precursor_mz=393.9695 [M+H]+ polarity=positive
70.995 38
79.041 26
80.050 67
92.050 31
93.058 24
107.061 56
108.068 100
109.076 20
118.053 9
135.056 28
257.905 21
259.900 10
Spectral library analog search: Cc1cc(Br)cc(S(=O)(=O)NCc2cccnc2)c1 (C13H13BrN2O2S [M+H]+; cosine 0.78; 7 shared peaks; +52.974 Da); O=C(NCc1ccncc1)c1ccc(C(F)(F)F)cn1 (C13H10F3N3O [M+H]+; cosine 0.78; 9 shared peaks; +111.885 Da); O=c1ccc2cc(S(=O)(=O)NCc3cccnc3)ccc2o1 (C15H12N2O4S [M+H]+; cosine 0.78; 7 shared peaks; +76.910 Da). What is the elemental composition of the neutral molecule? C15H12BrN3OS2. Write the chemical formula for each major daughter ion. 135.056 C7H7N2O+, 108.068 C6H8N2+, 107.061 C6H7N2+, 92.050 C6H6N+, 80.050 C5H6N+. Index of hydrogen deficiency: 11. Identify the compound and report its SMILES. O=C(Cc1csc(-c2cc(Br)cs2)n1)NCc1ccncc1. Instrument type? Bruker timsTOF Pro 2. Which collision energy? 60 eV. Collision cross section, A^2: 183.3.
